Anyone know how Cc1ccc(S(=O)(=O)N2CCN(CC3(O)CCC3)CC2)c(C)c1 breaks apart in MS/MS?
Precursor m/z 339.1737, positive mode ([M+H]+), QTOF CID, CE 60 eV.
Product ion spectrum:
(151.1232,8) (C9H15N2+), (137.1089,5) (C8H13N2+), (124.1130,5) (C8H14N+), (123.0925,31) (C7H11N2+), (110.0975,13) (C7H12N+), (105.0703,10) (C8H9+), (103.0549,4) (C8H7+), (99.0926,100) (C5H11N2+), (98.0974,4) (C6H12N+), (96.0817,16) (C6H10N+), (95.0613,4) (C5H7N2+), (94.0659,18) (C6H8N+), (85.0772,13) (C4H9N2+), (84.0690,7) (C4H8N2+), (83.0616,12) (C4H7N2+), (82.0660,38) (C5H8N+), (81.0587,4) (C5H7N+), (80.0508,9) (C5H6N+), (79.0555,5) (C6H7+), (70.0664,9) (C4H8N+).
CCS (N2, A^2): 181.4
